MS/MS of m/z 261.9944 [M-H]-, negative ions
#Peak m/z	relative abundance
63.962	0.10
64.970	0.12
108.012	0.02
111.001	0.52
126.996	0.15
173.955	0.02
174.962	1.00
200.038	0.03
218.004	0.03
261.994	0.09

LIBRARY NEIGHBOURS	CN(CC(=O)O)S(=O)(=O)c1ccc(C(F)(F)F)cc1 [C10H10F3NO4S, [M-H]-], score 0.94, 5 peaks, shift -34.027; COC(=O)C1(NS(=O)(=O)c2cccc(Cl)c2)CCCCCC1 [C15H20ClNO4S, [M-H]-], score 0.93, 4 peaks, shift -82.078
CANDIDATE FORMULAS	C9H10ClNO4S (-0.9 ppm), C5H8F3N3O2S2 (+2.6 ppm), C10H5F4NOS (-4.3 ppm), C10H11ClFNS2 (+4.3 ppm); 19 CHNOPSFCl formulas within 5 ppm
FORMULA	C9H10ClNO4S
PRECURSOR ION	C9H9ClNO4S-
FRAGMENTS	174.962 C6H4ClO2S-; 126.996 C6H4ClO-; 111.001 C6H4Cl-
SMILES	CN(C)S(=O)(=O)c1ccc(C(=O)O)cc1Cl
NAME	3-Chloro-4-(dimethylsulfamoyl)benzoic acid
INSTRUMENT	Orbitrap ID-X, MSn scans merged into one pseudo-MS2
COLLISION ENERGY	merged NCE 20/30/40/60
